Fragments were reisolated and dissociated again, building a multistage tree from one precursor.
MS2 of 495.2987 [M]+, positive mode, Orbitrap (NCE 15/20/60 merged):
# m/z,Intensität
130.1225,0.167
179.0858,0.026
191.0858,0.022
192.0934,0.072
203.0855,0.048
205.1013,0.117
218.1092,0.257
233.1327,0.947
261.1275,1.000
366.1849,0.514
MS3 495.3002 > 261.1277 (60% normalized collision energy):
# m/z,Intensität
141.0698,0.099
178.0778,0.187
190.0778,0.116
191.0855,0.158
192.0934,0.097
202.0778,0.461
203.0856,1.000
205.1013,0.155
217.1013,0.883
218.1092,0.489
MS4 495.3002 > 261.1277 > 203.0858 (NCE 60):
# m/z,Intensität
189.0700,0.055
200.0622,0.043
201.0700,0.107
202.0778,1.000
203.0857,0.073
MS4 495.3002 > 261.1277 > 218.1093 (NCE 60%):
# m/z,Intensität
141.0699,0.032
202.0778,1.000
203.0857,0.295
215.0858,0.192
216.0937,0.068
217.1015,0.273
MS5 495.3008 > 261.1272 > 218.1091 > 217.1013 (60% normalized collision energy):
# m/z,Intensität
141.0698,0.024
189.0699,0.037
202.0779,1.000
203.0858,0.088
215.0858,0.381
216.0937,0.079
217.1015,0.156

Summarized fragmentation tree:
C33H39N2O2+ -(C14H22N2O)-> C19H17O+ -(C3H6O)-> C16H11+
C33H39N2O2+ -(C14H22N2O)-> C19H17O+ -(C2H3O)-> C17H14+ -(H)-> C17H13+
- From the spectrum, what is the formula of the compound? C33H39N2O2+
- What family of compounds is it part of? Benzenoids > Benzene and substituted derivatives > Anilides
- Annotated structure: Cc1ccc(-c2ccc3c(c2)C=C(C(=O)Nc2ccc(C[N+](C)(C)C4CCOCC4)cc2)CCC3)cc1
